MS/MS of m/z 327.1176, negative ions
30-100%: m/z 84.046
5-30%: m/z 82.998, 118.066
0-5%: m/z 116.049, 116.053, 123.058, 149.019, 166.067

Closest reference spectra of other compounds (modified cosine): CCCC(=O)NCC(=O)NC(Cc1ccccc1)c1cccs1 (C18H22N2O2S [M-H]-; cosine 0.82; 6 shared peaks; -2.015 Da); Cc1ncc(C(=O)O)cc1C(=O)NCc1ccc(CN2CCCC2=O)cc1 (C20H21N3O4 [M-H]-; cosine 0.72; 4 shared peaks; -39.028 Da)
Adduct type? [M-H]-
Assigned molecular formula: C18H20N2O2S
Formula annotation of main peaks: 123.058 C6H7N2O-, 118.066 C8H8N-, 84.046 C4H6NO-, 82.998 C4H3S-
Structure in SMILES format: O=C(CNC(=O)C1CC1)NC(Cc1ccccc1)c1cccs1
Which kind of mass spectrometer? Bruker timsTOF Pro 2
Which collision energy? 60 eV
CCS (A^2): 183.0
